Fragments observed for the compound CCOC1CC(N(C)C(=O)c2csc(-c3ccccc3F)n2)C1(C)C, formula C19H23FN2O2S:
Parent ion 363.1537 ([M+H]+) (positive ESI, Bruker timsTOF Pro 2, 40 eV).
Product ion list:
[79.055, 13] | [81.070, 37] (C6H9+) | [178.013, 12] (C9H5FNS+) | [206.008, 100] (C10H5FNOS+) | [219.039, 5] (C11H8FN2S+) | [224.018, 4] | [237.050, 3] (C11H10FN2OS+)
CCS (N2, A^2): 185.9
